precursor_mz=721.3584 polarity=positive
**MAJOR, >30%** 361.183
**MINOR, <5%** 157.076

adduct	[2M+H]+
formula	C19H22F2N4O
fragments	361.183 C19H23F2N4O+
smiles	N1(C(=O)NC2CCC(C(F)F)CC2)Cc2cnn(-c3ccccc3)c2C1
name	N-[4-(difluoromethyl)cyclohexyl]-1-phenyl-1H,4H,5H,6H-pyrrolo[3,4-c]pyrazole-5-carboxamide
instrument	Bruker timsTOF Pro 2
collision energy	20 eV
ccs	275.8
